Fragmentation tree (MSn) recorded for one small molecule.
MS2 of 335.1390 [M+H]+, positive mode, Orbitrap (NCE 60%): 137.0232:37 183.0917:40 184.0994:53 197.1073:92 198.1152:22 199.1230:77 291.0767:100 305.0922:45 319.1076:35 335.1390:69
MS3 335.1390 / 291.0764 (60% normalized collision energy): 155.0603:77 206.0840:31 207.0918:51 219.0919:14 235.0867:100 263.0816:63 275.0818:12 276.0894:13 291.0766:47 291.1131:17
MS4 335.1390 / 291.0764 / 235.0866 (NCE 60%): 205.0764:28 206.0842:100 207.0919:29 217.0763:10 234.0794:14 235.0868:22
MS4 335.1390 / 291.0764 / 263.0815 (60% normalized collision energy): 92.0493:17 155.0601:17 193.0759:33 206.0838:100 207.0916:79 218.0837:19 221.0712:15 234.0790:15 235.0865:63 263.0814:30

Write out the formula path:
C20H19N2O3+, minus C3H8 gives C17H11N2O3+, minus C2O2 gives C15H11N2O+
C20H19N2O3+, minus C3H8 gives C17H11N2O3+, minus CO gives C16H11N2O2+
FORMULA: C20H18N2O3
CLASS: Organoheterocyclic compounds / Benzopyrans
SMILES: CC(C)c1oc2cc(O)ccc2c(=O)c1-c1nc2ccccc2n1C
